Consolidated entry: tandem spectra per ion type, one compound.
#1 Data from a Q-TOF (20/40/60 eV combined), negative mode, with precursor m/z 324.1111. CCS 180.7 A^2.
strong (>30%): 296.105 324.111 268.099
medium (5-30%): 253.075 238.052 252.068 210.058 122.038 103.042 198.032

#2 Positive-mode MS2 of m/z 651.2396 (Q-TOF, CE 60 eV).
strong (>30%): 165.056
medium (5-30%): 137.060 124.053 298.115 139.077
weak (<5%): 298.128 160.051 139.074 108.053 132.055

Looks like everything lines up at 325.1184 from 324.1111 as [M-H]-, 325.1162 from 651.2396 as [2M+H]+ neutral.
FORMULA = C16H15N5O3
FRAGMENTS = from the [M-H]- precursor, 238.052 C14H8NO3-; 210.058 C13H8NO2-; 103.042 C7H5N-
SMILES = n1nn[nH]c1-c1cccc(NC(=O)c2cc(OC)cc(OC)c2)c1
NAME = 3,5-dimethoxy-N-[3-(1H-1,2,3,4-tetrazol-5-yl)phenyl]benzamide
